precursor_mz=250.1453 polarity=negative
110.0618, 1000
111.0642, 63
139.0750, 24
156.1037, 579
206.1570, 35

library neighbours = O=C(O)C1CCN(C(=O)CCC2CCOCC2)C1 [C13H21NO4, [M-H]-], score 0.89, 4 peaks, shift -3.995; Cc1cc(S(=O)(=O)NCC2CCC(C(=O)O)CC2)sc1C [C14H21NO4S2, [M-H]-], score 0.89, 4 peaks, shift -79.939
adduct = [M-H]-
neutral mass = 251.1521
candidate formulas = C7H21N7OS (-1.0 ppm), C14H21NO3 (+1.7 ppm), C11H22FNO4 (-2.8 ppm); 8 CHNOPSFCl formulas within 10 ppm
formula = C14H21NO3
fragments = 206.1570 C13H20NO-; 156.1037 C8H14NO2-; 110.0618 C6H8NO-
smiles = O=C(O)CC1(NC(=O)C2CC=CC2)CCCCC1
instrument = Bruker timsTOF Pro 2
collision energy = 40 eV
ccs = 163.5
